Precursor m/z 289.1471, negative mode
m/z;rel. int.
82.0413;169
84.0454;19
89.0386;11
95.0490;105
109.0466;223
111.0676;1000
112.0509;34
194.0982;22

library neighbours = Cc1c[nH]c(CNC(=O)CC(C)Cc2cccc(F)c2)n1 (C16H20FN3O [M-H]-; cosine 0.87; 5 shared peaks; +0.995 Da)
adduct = [M-H]-
formula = C15H19FN4O
smiles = Cc1nc(CNC(=O)CC(C)Cc2cccc(F)c2)n[nH]1
instrument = Bruker timsTOF Pro 2
collision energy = 40 eV
ccs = 172.2
